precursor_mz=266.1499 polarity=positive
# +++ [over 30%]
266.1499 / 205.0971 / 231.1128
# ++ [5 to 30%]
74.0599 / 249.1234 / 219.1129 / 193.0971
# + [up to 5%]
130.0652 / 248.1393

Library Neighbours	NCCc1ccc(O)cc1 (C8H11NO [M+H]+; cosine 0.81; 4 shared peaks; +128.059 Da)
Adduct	[M+H]+
Formula	C13H19N3O3
Fragments	231.1128 C13H15N2O2+; 205.0971 C11H13N2O2+; 74.0599 C3H8NO+
Smiles	NCC(O)CNc1ccc(N2CCOCC2=O)cc1
Name	4-[4-[[(2S)-3-amino-2-hydroxypropyl]amino]phenyl]morpholin-3-one
Instrument	Orbitrap ID-X
Collision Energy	NCE 20%
